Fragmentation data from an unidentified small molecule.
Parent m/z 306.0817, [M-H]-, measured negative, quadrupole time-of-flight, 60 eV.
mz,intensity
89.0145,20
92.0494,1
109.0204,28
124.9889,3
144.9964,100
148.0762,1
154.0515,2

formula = C15H15ClFN3O
smiles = c1(NCc2ccc(C(=O)NCC)cc2)ncc(Cl)cc1F
